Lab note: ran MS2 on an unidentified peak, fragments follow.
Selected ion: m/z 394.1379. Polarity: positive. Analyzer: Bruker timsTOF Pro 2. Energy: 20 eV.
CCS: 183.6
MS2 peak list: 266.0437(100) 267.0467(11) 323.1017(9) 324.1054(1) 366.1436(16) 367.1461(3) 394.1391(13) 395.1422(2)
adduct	[M+H]+
formula	C19H18F3N3O3
smiles	CC1C(=O)NCCCN1C(=O)c1ccc(Oc2ccc(C(F)(F)F)cn2)cc1
